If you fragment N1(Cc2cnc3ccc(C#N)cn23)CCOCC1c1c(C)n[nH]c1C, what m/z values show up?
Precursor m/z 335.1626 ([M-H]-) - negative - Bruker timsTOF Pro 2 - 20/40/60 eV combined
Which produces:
| m/z | intensity |
| ---: | ---: |
| 76.0197 | 2 |
| 91.0302 | 2 |
| 93.0357 | 2 |
| 118.0415 | 6 |
| 136.0640 | 21 |
| 137.0708 | 10 |
| 142.0406 | 11 |
| 156.0556 | 6 |
| 167.0382 | 2 |
| 173.0610 | 2 |
| 183.0687 | 23 |
| 192.1127 | 4 |
| 289.0987 | 3 |
| 335.1624 | 100 |
Ion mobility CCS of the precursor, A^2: 179.1
